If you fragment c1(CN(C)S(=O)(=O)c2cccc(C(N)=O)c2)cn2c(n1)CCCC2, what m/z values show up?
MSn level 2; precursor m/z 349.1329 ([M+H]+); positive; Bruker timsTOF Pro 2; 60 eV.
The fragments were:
80.049 ... 27
91.054 ... 22
93.057 ... 28
94.053 ... 81
94.065 ... 20
107.061 ... 88
108.081 ... 58
118.065 ... 38
119.060 ... 21
120.068 ... 106
133.077 ... 22
135.092 ... 1000
